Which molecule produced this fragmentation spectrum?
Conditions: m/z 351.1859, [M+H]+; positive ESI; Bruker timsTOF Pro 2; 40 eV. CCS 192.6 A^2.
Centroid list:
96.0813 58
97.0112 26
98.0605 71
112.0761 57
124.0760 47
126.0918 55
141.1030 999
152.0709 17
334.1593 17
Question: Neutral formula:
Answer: C17H26N4O2S
Question: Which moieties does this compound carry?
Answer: amide; tertiary amine; piperidine; piperazine; thiophene
Question: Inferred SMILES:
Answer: NC(=O)C1CCN(CC(=O)N2CCN(Cc3ccsc3)CC2)CC1
